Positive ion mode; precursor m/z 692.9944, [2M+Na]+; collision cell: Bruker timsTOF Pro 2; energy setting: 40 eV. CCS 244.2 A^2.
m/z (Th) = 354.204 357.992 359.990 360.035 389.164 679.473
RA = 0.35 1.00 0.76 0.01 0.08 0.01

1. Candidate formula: C12H10BrN5O2
